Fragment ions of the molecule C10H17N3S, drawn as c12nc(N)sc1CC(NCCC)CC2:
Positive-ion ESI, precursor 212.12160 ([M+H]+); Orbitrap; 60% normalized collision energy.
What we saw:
# Strong [above 30% of base peak]
67.05390 [C5H7+],94.06484,95.04887,111.02604,126.03696 [C6H8NS+],153.04797 [C7H9N2S+]
# Medium [5-30%]
44.97915,65.03825 [C5H5+],82.06480 [C5H8N+],93.05702,99.02603,105.04446,109.01039 [C6H5S+],127.03217 [C5H7N2S+],136.02147 [C7H6NS+],151.03232 [C7H7N2S+]
